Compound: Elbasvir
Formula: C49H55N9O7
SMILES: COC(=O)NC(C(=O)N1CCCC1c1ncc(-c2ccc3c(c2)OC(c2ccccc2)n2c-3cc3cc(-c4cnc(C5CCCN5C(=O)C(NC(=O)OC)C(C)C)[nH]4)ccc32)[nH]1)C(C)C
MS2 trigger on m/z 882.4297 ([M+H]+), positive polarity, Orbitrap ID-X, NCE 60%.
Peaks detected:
| peak_mz | RA [%] | Annotation |
| ---: | ---: | ---: |
| 70.065 | 100 | C4H8N+ |
| 130.086 | 47 | C6H12NO2+ |
| 98.060 | 47 |  |
| 482.197 | 43 |  |
| 87.080 | 19 |  |
